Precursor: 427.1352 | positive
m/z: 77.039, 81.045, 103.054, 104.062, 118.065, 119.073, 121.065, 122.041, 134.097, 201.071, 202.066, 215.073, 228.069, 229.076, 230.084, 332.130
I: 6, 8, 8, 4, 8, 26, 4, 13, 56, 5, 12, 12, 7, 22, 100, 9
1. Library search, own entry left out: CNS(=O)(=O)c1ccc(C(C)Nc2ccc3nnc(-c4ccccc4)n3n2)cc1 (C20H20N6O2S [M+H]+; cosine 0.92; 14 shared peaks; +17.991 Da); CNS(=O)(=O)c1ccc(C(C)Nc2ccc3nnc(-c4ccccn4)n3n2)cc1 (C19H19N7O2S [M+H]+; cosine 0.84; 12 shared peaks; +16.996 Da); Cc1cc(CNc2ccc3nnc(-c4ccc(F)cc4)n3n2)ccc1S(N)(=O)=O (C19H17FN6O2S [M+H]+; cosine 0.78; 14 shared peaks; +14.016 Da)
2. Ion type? [M+H]+
3. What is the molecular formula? C20H19FN6O2S
4. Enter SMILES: CNS(=O)(=O)c1ccc(C(C)Nc2ccc3nnc(-c4ccc(F)cc4)n3n2)cc1
5. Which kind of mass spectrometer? Bruker timsTOF Pro 2
6. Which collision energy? 60 eV
7. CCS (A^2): 194.9
